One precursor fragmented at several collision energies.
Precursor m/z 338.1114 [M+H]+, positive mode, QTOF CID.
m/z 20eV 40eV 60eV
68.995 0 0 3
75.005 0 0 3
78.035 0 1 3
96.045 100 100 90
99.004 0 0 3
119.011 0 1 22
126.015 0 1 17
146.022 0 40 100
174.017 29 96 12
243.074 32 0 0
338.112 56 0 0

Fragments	243.074 C11H10F3N2O+, 174.017 C7H3F3NO+, 146.022 C6H3F3N+, 126.015 C6H2F2N+
Formula	C16H14F3N3O2
Smiles	O=C(c1ccncc1C(F)(F)F)N1CCC(Oc2ccncc2)C1
